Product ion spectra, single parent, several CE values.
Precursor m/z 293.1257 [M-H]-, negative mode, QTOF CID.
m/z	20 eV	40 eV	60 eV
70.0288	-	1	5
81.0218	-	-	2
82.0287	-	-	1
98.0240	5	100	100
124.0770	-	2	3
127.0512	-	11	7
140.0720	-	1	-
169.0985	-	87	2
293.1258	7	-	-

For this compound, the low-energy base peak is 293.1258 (C13H17N4O4-) and the high-energy base peak is 98.0240 (C4H4NO2-).
Q: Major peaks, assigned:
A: 169.0985 C8H13N2O2-; 127.0512 C5H7N2O2-; 98.0240 C4H4NO2-
Q: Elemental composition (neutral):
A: C13H18N4O4
Q: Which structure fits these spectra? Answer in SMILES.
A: CC(C)N1CC(C(=O)Nc2ccn(CC(=O)O)n2)CC1=O
